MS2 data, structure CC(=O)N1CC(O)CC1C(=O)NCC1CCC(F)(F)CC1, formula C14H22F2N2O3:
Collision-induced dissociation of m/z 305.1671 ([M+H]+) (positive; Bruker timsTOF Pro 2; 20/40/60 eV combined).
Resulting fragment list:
BEGIN PEAKS
68.0496   17% C4H6N+
86.0600   100% C4H8NO+
128.0712   72% C6H10NO2+
156.0660   33% C7H10NO3+
263.1572   4% C12H21F2N2O2+
305.1673   15% C14H23F2N2O3+
END PEAKS
Collision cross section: 166.5
